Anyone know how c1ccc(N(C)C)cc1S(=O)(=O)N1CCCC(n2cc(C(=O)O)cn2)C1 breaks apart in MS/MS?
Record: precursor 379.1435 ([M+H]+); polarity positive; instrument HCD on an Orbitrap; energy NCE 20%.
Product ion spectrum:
267.1162 , 100 [C13H19N2O2S+] / 361.1325 , 52 [C17H21N4O3S+] / 213.0692 , 17 [C9H13N2O2S+] / 379.1432 , 14 [C17H23N4O4S+] / 120.0807 , 7 [C8H10N+] / 134.0963 , 6 / 138.0913 , 2
